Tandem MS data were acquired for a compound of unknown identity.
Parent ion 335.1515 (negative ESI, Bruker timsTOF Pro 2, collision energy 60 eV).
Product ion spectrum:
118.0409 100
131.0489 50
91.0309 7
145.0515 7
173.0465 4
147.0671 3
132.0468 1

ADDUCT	[M-H]-
FORMULA	C19H20N4O2
GROUPS	amide; benzene ring; pyridine; imidazole
SMILES	C1CC(C(=O)NCc2nc3cccnc3[nH]2)(c2ccccc2)CCO1
